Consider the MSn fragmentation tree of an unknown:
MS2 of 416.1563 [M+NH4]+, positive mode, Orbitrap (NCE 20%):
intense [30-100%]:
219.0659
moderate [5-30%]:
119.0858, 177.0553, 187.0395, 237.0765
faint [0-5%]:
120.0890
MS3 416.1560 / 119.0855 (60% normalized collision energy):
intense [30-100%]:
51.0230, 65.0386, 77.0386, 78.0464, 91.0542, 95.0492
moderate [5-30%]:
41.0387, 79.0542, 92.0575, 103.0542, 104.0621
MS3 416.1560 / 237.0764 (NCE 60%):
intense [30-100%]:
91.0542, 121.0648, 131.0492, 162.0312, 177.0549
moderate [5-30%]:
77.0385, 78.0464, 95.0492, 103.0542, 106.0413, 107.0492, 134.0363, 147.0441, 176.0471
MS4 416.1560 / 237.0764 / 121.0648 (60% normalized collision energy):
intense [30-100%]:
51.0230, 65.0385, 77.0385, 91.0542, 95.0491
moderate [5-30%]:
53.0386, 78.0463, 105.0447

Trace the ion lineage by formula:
C18H26NO10+, minus C9H15NO10 gives C9H11+
C18H26NO10+, minus C6H13NO5 gives C12H13O5+, minus C4H4O4 gives C8H9O+
Question: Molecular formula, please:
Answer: C18H22O10
Question: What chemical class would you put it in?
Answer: Organooxygen compounds / Carbohydrates and carbohydrate conjugates
Question: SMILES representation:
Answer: COc1c(OC2OC(CO)C(O)C(O)C2O)c(CCC(=O)O)cc2ccoc12
Question: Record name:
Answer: Cnidioside B
